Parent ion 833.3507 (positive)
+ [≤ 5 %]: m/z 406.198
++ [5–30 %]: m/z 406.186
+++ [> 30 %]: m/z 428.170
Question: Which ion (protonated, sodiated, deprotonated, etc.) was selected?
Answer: [2M+Na]+
Question: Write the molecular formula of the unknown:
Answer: C22H23N5O3
Question: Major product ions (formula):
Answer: 428.170 C22H23N5NaO3+
Question: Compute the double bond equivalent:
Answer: 14
Question: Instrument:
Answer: Bruker timsTOF Pro 2
Question: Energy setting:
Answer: 60 eV
Question: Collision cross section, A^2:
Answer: 280.2
